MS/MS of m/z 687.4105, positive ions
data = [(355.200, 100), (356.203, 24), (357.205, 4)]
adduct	[2M+Na]+
formula	C19H28N2O3
instrument	Bruker timsTOF Pro 2
collision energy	40 eV
ccs	278.1
